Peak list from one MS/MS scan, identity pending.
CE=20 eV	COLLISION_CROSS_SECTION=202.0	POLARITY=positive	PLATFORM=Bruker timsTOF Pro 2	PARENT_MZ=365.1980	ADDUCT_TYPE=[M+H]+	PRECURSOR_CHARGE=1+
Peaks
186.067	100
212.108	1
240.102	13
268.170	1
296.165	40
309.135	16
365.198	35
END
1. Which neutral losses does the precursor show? C4H8 (butene) to 309.135
2. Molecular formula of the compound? C21H24N4O2
3. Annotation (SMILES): c1cc(Cn2cncn2)ccc1C(=O)Nc1cc(C(C)(C)C)ccc1OC
4. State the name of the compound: N-(5-tert-butyl-2-methoxyphenyl)-4-[(1H-1,2,4-triazol-1-yl)methyl]benzamide
